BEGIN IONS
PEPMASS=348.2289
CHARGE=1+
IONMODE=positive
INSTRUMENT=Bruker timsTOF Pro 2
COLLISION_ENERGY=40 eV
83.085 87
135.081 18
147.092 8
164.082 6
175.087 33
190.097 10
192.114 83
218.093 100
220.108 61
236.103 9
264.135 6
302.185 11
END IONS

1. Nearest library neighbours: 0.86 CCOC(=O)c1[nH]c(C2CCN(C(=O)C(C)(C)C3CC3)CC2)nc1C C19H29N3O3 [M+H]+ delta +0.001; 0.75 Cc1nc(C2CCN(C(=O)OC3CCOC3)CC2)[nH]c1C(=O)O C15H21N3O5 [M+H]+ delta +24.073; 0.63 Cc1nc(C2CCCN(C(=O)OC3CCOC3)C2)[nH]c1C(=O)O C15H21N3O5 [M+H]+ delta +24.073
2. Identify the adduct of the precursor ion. [M+H]+
3. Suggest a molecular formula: C19H29N3O3
4. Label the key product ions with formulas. 220.108 C11H14N3O2+, 218.093 C11H12N3O2+, 192.114 C10H14N3O+, 175.087 C10H11N2O+, 83.085 C6H11+
5. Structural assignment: C=C(C)C(C)(C)C(=O)N1CCC(c2nc(C)c(C(=O)OCC)[nH]2)CC1
